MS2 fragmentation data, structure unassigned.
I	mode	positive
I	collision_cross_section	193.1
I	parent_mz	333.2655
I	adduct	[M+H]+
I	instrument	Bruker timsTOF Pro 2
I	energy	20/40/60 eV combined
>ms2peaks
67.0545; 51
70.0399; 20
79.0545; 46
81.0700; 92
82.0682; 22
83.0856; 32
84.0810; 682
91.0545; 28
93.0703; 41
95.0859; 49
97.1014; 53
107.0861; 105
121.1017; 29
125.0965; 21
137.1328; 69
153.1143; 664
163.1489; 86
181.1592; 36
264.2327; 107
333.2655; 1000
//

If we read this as [M+H]+, the neutral should be 333.2655 - 1.0073 = 332.2582 Da.
Entry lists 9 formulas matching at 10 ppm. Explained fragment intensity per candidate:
C16H33FN4O2 -1.6 ppm, 54%
C19H32N4O +1.8 ppm, 99%
C12H29FN10 +6.5 ppm, 90%
C16H36N4OS -8.3 ppm, 50%
The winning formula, C19H32N4O, shows a +1.8 ppm deviation and RDBE 6.
Product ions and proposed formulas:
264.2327 C17H30NO+, loss of C2H3N3
163.1489 C12H19+, loss of C7H14N4O
153.1143 C7H13N4+, loss of C12H20O
137.1328 C10H17+, loss of C9H16N4O
107.0861 C8H11+, loss of C11H22N4O
84.0810 C5H10N+, loss of C14H23N3O; tetrahydropyridinium (piperidine type)
81.0700 C6H9+, loss of C13H24N4O
Structural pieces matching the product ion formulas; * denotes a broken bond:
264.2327 *C1CCN(C(=O)CC2CCC(C(C)(C)C)CC2)CC1
153.1143 *N1CCC(n2cncn2)CC1
137.1328 *C1CCC(C(C)(C)C)CC1
84.0810 *C1CCN(*)CC1
This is 2-(4-tert-butylcyclohexyl)-1-[4-(1H-1,2,4-triazol-1-yl)piperidin-1-yl]ethan-1-one (C19H32N4O): C(C)(C)(C)C1CCC(CC(=O)N2CCC(n3cncn3)CC2)CC1
